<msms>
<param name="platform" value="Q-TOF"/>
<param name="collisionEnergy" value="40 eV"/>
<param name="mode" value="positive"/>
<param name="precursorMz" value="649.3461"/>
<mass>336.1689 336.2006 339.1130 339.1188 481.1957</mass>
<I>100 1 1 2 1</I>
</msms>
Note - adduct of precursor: [2M+Na]+. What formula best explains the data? C18H23N3O2. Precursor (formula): C36H46N6NaO4+. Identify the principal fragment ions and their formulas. 336.1689 C18H23N3NaO2+. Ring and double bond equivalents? 9.
